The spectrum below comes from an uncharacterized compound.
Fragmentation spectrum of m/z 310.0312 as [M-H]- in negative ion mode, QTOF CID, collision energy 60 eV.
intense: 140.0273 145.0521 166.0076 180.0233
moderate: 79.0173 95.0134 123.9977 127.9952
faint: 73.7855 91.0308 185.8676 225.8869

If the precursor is [M-H]-, then M = 310.0312 + 1.0073 = 311.0385 Da.
Formula: C14H14ClNO3S, +0.6 ppm, RDBE 8 (one of 73 candidates at 10 ppm).
How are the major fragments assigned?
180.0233 C9H7ClNO-, loss of C5H6O2S
166.0076 C8H5ClNO-, loss of C6H8O2S
145.0521 C9H7NO-, loss of C5H6ClO2S
140.0273 C7H7ClN-, loss of C7H6O3S
79.0173 C5H3O-, loss of C9H10ClNO2S
Note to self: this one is Cc1cc(Cl)ccc1NC(=O)CS(=O)c1ccoc1C, C14H14ClNO3S.
